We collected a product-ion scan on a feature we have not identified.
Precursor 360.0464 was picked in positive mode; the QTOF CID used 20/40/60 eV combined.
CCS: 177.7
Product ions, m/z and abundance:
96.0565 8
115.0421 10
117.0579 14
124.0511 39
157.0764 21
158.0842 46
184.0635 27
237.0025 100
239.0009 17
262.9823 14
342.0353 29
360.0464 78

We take [M+H]+, so the intact neutral weighs 360.0464 - 1.0073 = 359.0391 Da.
Elemental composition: C15H14BrN5O, +2.6 ppm, RDBE 11.
Formulas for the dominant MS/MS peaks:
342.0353 C15H13BrN5+, loss of water (H2O)
262.9823 C11H8BrN2O+, loss of C4H7N3
237.0025 C10H10BrN2+, loss of C5H5N3O
184.0635 C9H6N5+, loss of C6H9BrO
158.0842 C10H10N2+, loss of C5H5BrN3O
157.0764 C10H9N2+, loss of C5H6BrN3O
124.0511 C5H6N3O+, loss of C10H9BrN2
The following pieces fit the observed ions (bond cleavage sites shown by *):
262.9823 *C(=O)c1cc(C)n(-c2ccc(Br)cc2)n1
237.0025 *c1cc(C)n(-c2ccc(Br)cc2)n1
158.0842 *c1ccc(-n2nc(*)cc2C)cc1
157.0764 *c1ccc(-n2nc(*)cc2C)cc1
Solution: 1-(4-bromophenyl)-5-methyl-N-(1-methyl-1H-pyrazol-3-yl)-1H-pyrazole-3-carboxamide (C15H14BrN5O), SMILES Cc1cc(C(=O)Nc2ccn(C)n2)nn1-c1ccc(Br)cc1.
Remember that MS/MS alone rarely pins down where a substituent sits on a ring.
